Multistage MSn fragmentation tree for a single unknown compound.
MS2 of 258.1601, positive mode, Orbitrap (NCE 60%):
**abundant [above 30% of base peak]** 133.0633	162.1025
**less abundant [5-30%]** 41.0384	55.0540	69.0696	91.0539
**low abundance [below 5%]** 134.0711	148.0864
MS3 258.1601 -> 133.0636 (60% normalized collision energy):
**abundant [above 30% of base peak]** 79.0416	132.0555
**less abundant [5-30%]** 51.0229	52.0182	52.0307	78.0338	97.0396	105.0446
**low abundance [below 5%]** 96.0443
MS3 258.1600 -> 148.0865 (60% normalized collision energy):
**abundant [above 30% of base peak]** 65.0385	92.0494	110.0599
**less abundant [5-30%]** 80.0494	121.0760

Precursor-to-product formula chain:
C15H20N3O+ -(C8H13O)-> C7H7N3+
C15H20N3O+ -(C7H10O)-> C8H10N3+
ADDUCT	[M+H]+
FORMULA	C15H19N3O
SMILES	N1(C(=O)C(C)C2CC2)c2ccncc2N2CCC1C2
